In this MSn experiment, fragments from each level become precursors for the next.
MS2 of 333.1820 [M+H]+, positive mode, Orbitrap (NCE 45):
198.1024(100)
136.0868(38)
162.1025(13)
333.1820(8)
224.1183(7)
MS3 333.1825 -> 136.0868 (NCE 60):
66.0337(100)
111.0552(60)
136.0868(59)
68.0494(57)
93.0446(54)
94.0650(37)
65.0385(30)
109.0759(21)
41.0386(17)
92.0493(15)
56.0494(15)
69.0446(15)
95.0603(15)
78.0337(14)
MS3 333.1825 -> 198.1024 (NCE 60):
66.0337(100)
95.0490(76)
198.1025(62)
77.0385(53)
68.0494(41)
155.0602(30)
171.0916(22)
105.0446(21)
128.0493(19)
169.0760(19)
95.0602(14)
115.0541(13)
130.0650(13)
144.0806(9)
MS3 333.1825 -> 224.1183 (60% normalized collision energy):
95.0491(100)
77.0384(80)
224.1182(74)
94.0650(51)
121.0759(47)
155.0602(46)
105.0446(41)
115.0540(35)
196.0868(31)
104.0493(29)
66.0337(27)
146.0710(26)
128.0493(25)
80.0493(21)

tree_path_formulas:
C19H21N6+ -(C12H11N3)-> C7H10N3+
C19H21N6+ -(C7H9N3)-> C12H12N3+
C19H21N6+ -(C5H7N3)-> C14H14N3+
Q: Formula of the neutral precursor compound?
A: C19H20N6
Q: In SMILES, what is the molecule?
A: c1cc(N2CCN(c3nccc(C)n3)CC2)nnc1-c1ccccc1
